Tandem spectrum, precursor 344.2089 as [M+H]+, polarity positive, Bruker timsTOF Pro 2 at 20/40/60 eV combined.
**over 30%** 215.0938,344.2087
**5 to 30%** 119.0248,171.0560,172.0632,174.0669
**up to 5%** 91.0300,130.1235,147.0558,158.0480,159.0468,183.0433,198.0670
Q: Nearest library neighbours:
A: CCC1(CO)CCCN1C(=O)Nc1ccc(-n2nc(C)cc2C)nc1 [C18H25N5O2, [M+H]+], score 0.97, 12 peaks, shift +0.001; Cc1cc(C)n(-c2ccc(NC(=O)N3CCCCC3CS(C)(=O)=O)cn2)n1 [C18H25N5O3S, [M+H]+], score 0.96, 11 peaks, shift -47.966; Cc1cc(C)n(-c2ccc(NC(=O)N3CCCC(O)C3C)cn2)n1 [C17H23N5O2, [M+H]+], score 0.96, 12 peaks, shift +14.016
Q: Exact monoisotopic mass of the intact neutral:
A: 343.2008
Q: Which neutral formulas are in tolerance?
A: C9H27FN9O2P (+2.0 ppm), C18H25N5O2 (+2.3 ppm), C16H30N3O3P (-2.5 ppm), C23H25N3 (-9.4 ppm); 28 CHNOPSFCl formulas within 10 ppm
Q: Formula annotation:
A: C18H25N5O2
Q: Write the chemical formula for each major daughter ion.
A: 215.0938 C11H11N4O+; 174.0669 C9H8N3O+; 171.0560 C10H7N2O+
Q: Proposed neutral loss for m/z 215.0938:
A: C7H15NO
Q: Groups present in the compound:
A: methoxy, urea, pyridine, piperidine, pyrazole
Q: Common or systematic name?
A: N-[6-(3,5-dimethyl-1H-pyrazol-1-yl)pyridin-3-yl]-3-(methoxymethyl)piperidine-1-carboxamide
Q: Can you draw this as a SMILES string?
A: COCC1CCCN(C(=O)Nc2ccc(-n3nc(C)cc3C)nc2)C1
